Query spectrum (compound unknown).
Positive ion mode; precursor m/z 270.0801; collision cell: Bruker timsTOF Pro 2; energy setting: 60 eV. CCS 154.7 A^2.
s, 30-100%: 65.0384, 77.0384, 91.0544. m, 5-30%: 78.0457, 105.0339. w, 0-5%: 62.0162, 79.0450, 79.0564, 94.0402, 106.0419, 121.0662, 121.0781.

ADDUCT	[M+H-H2O]+
FORMULA	C12H17NO5S
SMILES	COc1ccc(C)cc1S(=O)(=O)NCCCC(=O)O
